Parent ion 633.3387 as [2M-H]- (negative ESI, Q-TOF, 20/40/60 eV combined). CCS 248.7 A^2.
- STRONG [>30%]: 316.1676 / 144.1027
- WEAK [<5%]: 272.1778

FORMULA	C17H23N3O3
GROUPS	carboxylic acid; amide; benzene ring; pyrazole
SMILES	Cn1nc(CC(=O)N(CC(=O)O)CC(C)(C)C)c2ccccc21
NAME	2-[N-(2,2-dimethylpropyl)-2-(1-methyl-1H-indazol-3-yl)acetamido]acetic acid
